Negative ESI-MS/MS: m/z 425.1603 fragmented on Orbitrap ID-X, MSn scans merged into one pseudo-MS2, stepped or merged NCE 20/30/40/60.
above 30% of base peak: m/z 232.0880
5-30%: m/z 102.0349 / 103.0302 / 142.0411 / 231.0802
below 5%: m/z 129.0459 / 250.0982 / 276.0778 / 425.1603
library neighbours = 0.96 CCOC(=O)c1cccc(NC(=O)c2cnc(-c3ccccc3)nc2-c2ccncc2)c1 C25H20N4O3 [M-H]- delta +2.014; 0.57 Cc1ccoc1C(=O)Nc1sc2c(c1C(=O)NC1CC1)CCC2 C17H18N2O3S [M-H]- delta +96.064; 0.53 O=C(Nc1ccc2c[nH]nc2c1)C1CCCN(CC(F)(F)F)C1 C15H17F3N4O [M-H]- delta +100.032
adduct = [M-H]-
formula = C25H22N4O3
smiles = COc1cc(CNC(=O)c2cnc(-c3ccccc3)nc2-c2ccncc2)cc(OC)c1
